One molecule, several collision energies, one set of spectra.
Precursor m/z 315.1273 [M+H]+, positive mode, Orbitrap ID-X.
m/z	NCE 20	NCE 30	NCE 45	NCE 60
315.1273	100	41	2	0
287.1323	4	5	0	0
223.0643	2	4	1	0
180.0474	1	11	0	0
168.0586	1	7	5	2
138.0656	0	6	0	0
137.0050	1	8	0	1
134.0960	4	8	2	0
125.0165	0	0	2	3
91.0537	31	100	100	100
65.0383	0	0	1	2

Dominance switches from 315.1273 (C16H19N4OS+) to 91.0537 (C7H7+) across the collision energy range.
Fragments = 91.0537 C7H7+
Formula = C16H18N4OS
Smiles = O=C1CN(c2nnc(C3CC3)s2)CCN1Cc1ccccc1
